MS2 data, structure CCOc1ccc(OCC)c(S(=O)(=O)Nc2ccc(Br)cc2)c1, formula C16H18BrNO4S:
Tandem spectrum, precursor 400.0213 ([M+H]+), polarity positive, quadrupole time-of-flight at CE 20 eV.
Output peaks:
<moz>122.073 137.061 138.061 156.994 165.092 166.099 170.966 185.027 229.050 229.053 229.057 400.024</moz>
<ab>3 7 4 2 9 100 4 40 3 2 4 2</ab>
